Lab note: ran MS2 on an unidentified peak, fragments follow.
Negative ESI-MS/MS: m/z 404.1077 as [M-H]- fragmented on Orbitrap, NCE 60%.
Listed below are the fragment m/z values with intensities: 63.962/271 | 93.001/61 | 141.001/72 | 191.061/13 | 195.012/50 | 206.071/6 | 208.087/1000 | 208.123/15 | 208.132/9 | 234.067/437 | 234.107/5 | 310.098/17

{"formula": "C22H19N3O3S", "smiles": "CCS(=O)(=O)c1ccccc1C(=O)Nc1ccccc1-c1nc2ccccc2[nH]1"}
